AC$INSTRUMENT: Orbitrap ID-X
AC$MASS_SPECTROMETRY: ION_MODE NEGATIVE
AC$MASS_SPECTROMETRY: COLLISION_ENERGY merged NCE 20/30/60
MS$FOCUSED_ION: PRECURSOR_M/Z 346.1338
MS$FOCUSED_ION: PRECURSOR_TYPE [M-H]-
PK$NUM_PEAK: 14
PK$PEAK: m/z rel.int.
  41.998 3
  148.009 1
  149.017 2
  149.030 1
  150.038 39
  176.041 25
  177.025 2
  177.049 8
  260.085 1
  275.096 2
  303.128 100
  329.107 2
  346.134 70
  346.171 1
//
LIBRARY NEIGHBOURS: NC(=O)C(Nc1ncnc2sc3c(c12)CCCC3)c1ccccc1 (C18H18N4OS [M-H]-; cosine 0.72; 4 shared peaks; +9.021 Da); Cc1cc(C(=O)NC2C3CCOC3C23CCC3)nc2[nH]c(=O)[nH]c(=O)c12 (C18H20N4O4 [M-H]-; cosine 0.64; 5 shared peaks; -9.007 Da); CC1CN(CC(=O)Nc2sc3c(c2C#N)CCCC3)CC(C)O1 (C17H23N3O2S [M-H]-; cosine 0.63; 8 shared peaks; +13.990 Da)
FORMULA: C16H21N5O2S
FRAGMENTS: 303.128 C15H19N4OS-, 177.049 C9H9N2S-, 176.041 C9H8N2S-, 150.038 C8H8NS-, 41.998 CNO-
DIAGNOSTIC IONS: 41.998 = cyanate
RDBE: 9
SMILES: N#Cc1c(NC(=O)CN2CCC(NC(N)=O)C2)sc2c1CCCC2
